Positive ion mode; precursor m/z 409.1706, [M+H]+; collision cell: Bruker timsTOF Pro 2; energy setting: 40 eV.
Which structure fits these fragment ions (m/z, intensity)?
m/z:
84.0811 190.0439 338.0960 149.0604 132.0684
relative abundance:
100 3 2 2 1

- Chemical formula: C22H24N4O2S
- Functional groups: tertiary amine; thioether; benzene ring; pyrrolidine
- Report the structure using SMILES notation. c1ccc(-n2c(CN3CCCC3)nnc2SCC2COc3ccccc3O2)cc1
